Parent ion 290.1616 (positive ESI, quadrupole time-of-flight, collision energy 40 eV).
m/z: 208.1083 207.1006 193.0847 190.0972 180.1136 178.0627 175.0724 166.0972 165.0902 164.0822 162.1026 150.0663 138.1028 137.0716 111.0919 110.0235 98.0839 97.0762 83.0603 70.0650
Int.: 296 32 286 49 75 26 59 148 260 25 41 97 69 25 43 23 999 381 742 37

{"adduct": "[M+H]+", "neutral_mass": "289.1539", "precursor_ion": "C14H20N5O2+", "fragments": "208.1083 C10H14N3O2+, 193.0847 C9H11N3O2+, 98.0839 C5H10N2+, 97.0762 C5H9N2+, 83.0603 C4H7N2+", "formula": "C14H19N5O2", "rdbe": "8", "groups": "amide; tertiary amine; piperazine; imidazole", "smiles": "Cc1cc(C(=O)N2CCN(C)C(c3nccn3C)C2)no1"}
